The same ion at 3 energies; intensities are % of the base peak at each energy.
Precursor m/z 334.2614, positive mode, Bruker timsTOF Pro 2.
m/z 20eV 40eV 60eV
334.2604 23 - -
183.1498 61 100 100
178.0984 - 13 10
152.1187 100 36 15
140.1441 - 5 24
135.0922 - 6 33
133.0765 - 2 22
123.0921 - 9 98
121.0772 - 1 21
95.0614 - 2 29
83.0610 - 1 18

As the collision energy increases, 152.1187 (C8H14N3+) gives way to 183.1498 (C10H19N2O+) as the dominant ion.
Selected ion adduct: [M+H]+. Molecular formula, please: C18H31N5O. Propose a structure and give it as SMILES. CCN1CCC(CCNC(=O)N2CCC(c3nccn3C)C2)CC1.
